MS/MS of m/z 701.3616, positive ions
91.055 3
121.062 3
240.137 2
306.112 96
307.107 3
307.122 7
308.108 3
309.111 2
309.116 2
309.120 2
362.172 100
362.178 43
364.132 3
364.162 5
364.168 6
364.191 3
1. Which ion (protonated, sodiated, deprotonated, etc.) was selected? [2M+Na]+
2. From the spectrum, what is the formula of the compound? C18H29NO3S
3. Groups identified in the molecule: sulfone; secondary amine; benzene ring
4. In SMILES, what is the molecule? CC(NCC1CCS(=O)(=O)CC1)c1ccc(OC(C)(C)C)cc1
5. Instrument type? Bruker timsTOF Pro 2
6. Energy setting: 60 eV
7. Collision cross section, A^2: 253.8
